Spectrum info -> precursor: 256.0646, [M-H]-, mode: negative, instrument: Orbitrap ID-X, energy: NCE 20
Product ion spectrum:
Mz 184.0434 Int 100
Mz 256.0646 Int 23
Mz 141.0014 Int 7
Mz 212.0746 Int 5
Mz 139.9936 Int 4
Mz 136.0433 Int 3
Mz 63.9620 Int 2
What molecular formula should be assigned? C11H15NO4S. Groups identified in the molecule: carboxylic acid, sulfonamide, benzene ring. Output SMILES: CCN(CC)S(=O)(=O)c1ccc(C(=O)O)cc1. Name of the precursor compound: Etebenecid.
